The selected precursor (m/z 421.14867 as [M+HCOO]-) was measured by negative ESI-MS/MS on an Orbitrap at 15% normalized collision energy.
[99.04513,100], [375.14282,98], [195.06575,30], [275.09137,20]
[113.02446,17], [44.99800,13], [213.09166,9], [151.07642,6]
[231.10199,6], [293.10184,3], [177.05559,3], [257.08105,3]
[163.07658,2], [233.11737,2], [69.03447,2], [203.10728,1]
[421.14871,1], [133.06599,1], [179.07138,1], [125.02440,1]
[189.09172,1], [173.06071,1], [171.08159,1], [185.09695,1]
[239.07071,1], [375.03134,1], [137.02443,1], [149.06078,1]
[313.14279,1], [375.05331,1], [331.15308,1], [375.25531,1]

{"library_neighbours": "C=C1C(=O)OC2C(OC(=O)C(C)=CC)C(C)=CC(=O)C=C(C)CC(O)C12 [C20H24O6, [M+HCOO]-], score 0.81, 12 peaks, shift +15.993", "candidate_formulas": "C14H29ClO9 (+1.2 ppm), C16H20N6O5 (+2.5 ppm), C12H25FN2O10 (+3.0 ppm), C13H24ClF3N4O3 (+4.2 ppm), C20H24O7 (-4.6 ppm); 52 CHNOPSFCl formulas within 5 ppm", "formula": "C20H24O7", "smiles": "C12C(=C)C(=O)OC1CC1(C)OC1CC(=O)C(=C)C(OC(=O)C(C)=CC)C2O"}
